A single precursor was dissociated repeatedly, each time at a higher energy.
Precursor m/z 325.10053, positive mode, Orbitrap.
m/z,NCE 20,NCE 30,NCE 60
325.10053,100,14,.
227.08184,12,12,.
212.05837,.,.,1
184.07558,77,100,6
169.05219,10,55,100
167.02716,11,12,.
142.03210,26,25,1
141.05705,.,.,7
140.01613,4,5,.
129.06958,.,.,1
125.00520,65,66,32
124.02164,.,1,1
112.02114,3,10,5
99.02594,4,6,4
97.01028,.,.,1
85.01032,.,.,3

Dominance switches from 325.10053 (C18H17N2O2S+) to 169.05219 (C11H7NO+) across the collision energy range.
Q: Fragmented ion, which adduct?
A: [M+H]+
Q: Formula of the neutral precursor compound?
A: C18H16N2O2S
Q: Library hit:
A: N'-[(4-methoxy-1-naphthyl)methylene]-3-methyl-2-thiophenecarbohydrazide
Q: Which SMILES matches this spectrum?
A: COc1ccc(C=NNC(=O)c2sccc2C)c2ccccc12
